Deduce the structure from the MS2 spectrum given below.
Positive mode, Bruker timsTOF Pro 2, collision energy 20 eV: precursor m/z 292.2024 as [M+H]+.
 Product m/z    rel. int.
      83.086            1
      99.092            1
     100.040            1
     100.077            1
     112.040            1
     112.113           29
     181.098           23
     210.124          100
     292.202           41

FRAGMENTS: 210.124 C10H16N3O2+, 181.098 C9H13N2O2+, 112.113 C7H14N+
FORMULA: C16H25N3O2
SMILES: CCC(CC#N)NC(=O)C1CC(=O)N(C2CCCCC2)C1
NAME: N-(1-cyanobutan-2-yl)-1-cyclohexyl-5-oxopyrrolidine-3-carboxamide
